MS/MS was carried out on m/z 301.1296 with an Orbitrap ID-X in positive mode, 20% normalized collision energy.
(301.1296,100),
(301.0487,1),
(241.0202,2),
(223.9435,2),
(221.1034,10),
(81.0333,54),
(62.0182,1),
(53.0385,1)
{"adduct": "[M+H]+", "candidate_formulas": "C15H16N4O3 (+0.3 ppm), C13H18F2N4S (+1.0 ppm), C12H25FO3S2 (-2.0 ppm), C8H22ClN6O2P (-2.4 ppm), C9H17N8O2P (+3.7 ppm); 18 CHNOPSFCl formulas within 5 ppm", "formula": "C15H16N4O3", "precursor_ion": "C15H17N4O3+", "fragments": "221.1034 C10H13N4O2+; 81.0333 C5H5O+", "smiles": "Cc1cnc2c(c1NCc1ccco1)c(=O)n(C)c(=O)n2C"}
